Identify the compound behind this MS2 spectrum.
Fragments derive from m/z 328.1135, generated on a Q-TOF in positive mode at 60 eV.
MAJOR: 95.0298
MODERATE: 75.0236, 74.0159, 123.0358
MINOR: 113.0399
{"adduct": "[M+H]+", "neutral_mass": "327.1053", "fragments": "95.0298 C6H4F+", "formula": "C14H18FN3O3S", "groups": "sulfonamide, benzene ring, aryl fluoride", "smiles": "CN(Cc1noc(C(C)(C)C)n1)S(=O)(=O)c1ccc(F)cc1"}
